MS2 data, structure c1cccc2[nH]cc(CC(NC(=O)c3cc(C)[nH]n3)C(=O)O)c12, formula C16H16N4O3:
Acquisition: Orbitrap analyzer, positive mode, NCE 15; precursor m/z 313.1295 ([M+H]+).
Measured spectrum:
#  ProductMz  relative abundance
1  267.124  100
2  249.113  24
3  188.071  19
4  130.065  16
5  313.129  9
6  295.119  6
7  126.066  5
8  159.092  4
9  250.098  4
10  150.066  3
11  127.050  3
12  196.072  2
